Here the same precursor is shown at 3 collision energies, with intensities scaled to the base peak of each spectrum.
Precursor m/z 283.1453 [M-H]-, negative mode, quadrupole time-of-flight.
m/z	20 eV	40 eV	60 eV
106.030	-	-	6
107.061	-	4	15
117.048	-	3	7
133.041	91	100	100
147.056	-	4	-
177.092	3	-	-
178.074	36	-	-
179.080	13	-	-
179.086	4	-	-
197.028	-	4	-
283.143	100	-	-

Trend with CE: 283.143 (C17H19N2O2-) dominant early, 133.041 (C7H5N2O-) dominant late.
FORMULA: C17H20N2O2
SMILES: c1ccc(C)c(CNc2ccccc2NC(=O)COC)c1
